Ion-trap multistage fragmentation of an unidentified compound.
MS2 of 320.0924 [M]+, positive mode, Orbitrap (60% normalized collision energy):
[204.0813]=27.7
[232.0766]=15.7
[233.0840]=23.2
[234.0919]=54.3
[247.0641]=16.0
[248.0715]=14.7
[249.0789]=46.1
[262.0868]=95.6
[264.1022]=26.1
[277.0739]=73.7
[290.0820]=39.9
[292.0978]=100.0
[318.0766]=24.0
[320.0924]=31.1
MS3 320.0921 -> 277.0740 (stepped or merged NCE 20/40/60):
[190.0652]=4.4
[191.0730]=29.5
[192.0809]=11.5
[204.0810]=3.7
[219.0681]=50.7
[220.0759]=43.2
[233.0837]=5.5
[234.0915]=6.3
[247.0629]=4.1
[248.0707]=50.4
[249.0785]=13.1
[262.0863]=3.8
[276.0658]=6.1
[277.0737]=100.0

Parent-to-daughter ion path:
C19H14NO4+ -(C2H3O)-> C17H11NO3+
Q: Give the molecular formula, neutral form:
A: C19H14NO4+
Q: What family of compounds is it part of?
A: Alkaloids and derivatives / Protoberberine alkaloids and derivatives
Q: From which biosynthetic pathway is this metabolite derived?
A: Alkaloids / Tyrosine alkaloids / Protoberberine alkaloids
Q: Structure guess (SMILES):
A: c1c2c(cc3c1OCO3)-c1cc3ccc4c(c3c[n+]1CC2)OCO4
Q: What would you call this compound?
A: Coptisine
Q: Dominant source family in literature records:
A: Papaveraceae
